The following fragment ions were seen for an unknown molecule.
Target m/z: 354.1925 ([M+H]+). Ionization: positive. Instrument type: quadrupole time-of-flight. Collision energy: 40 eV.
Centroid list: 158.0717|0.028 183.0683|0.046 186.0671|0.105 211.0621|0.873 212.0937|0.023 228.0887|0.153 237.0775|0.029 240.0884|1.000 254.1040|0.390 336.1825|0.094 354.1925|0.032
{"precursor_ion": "C19H24N5O2+", "neutral_losses": "H2O (water) to 336.1825", "formula": "C19H23N5O2", "groups": "alcohol, aniline nitrogen, benzene ring, pyrazole, pyrimidine", "smiles": "O=c1[nH]c(NCC(O)C2CCCCC2)nc2c1cnn2-c1ccccc1"}
